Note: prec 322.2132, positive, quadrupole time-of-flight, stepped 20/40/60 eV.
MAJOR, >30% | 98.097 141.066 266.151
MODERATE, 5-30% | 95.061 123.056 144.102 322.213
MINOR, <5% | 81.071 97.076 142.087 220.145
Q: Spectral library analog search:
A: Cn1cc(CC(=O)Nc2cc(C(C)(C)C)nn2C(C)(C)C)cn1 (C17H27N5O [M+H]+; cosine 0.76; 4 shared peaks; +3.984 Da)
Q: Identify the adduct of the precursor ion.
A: [M+H]+
Q: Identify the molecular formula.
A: C17H27N3O3
Q: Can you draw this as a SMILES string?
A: CC1CCCC(C(=O)OC(C)(C)C)N1C(=O)Cc1ccnn1C
